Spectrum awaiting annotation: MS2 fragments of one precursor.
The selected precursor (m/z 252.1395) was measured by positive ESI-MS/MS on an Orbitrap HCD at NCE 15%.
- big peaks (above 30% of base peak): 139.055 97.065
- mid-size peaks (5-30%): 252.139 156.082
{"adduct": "[M+H]+", "formula": "C14H18FNO2", "smiles": "COc1ccc(F)cc1CNC(=O)C1CC1(C)C"}
